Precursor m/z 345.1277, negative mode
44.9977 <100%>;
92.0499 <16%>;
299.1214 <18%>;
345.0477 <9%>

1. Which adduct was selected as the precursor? [M+HCOO]-
2. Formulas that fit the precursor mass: C9H16N8O4 (+0.2 ppm), C17H20N2OS (-0.5 ppm), C9H24N4O3S2 (+1.7 ppm), C14H18F2N2O3 (+3.2 ppm); 16 CHNOPSFCl formulas within 5 ppm
3. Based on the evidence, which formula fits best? C17H20N2OS
4. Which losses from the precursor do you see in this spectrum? CH2O2 (formic acid from the adduct) to 299.1214
5. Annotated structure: O=C(NCC1(c2cccs2)CCCC1)Nc1ccccc1
6. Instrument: Orbitrap ID-X
7. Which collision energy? 20% (normalized)
